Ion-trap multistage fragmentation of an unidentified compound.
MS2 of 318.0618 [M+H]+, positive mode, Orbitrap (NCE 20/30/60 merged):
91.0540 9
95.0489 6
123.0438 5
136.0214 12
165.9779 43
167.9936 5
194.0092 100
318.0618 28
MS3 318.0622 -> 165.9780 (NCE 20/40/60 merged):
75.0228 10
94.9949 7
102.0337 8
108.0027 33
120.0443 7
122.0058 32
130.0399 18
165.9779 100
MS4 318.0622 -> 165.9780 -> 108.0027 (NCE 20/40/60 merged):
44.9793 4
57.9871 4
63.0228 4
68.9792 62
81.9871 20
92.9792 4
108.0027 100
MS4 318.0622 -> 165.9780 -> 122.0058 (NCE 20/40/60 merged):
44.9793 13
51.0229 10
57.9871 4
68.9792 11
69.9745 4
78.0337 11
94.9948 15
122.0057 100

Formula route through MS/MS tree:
C16H16NO2S2+ -(C9H12O2)-> C7H4NS2+ -(CS)-> C6H4NS+
{"formula": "C16H15NO2S2", "smiles": "COc1ccc(OCCSc2nc3ccccc3s2)cc1", "name": "2-{[2-(4-methoxyphenoxy)ethyl]sulfanyl}-1,3-benzothiazole"}
